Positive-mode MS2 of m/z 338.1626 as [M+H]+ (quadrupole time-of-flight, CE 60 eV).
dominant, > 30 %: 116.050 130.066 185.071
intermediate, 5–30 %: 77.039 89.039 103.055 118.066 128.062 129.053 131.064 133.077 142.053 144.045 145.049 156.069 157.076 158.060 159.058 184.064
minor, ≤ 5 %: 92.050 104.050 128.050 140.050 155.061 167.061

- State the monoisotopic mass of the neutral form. 337.1539
- Best-matching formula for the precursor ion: C18H20N5O2+
- If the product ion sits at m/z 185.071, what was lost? C7H11N3O
- What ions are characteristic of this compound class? 77.039 = phenyl
- Best-fit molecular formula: C18H19N5O2
- What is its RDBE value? 12
- Proposed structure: Cc1c(C(=O)NC2CC(O)C2n2cccn2)cnn1-c1ccccc1
